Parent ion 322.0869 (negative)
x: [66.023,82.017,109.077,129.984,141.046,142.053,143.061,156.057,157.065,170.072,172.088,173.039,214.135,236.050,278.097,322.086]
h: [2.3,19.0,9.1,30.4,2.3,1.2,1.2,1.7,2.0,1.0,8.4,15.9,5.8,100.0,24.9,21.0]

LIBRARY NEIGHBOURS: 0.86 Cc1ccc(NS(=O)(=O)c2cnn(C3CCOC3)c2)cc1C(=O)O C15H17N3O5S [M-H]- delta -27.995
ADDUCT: [M-H]-
FORMULA: C14H17N3O4S
PRECURSOR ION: C14H16N3O4S-
GROUPS: carboxylic acid, aniline nitrogen, sulfonamide, benzene ring, imidazole
SMILES: CC(C)n1cnc(S(=O)(=O)N(C)c2ccccc2C(=O)O)c1
INSTRUMENT: Bruker timsTOF Pro 2
COLLISION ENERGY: 20/40/60 eV combined
CCS: 170.5
